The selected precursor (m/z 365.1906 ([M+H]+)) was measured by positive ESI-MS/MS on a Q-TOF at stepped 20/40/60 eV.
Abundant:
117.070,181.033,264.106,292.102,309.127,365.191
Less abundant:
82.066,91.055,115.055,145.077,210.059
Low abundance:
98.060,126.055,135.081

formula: C19H28N2O3S
groups: amide, sulfonamide, benzene ring, piperidine
smiles: CC(C)(C)NC(=O)C1CCN(S(=O)(=O)c2ccc3c(c2)CCC3)CC1
